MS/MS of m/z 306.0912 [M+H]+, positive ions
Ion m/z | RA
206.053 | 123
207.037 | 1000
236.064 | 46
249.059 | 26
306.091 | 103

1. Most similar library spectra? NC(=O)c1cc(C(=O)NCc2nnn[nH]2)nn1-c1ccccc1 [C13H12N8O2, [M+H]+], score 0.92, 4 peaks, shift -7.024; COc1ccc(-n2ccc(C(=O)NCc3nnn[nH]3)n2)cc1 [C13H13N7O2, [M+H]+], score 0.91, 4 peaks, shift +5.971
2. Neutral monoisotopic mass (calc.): 305.0837
3. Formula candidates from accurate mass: C12H9F2N7O (+0.8 ppm), C8H21Cl2N5OS (-1.5 ppm), C13H17ClFNO4 (+3.0 ppm), C8H15ClF3N5O2 (-8.9 ppm), C11H19N3O3S2 (-9.4 ppm); 52 CHNOPSFCl formulas within 10 ppm
4. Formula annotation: C12H9F2N7O
5. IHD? 11
6. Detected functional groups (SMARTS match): amide; benzene ring; pyrazole; aryl fluoride
7. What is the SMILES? O=C(NCc1nnn[nH]1)c1ccn(-c2ccc(F)cc2F)n1
8. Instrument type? Bruker timsTOF Pro 2
9. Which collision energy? 20 eV
10. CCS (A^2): 168.8
